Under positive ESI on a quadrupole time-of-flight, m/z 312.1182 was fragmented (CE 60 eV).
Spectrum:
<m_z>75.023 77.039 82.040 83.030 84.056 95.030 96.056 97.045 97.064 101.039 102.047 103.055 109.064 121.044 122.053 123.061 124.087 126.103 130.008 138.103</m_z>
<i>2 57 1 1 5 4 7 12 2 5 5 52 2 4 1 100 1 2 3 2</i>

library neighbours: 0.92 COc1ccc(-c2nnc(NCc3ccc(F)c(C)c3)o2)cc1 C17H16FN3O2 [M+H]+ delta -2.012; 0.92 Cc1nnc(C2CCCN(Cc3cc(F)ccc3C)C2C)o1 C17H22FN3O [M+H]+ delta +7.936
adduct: [M+H]+
neutral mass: 311.1104
formula: C14H18FN3O2S
fragments: 123.061 C8H8F+, 103.055 C8H7+, 77.039 C6H5+
diagnostic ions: 77.039 = phenyl
groups: sulfonamide; benzene ring; pyrazole; aryl fluoride
smiles: CCCc1cc(NS(=O)(=O)Cc2ccc(C)c(F)c2)n[nH]1
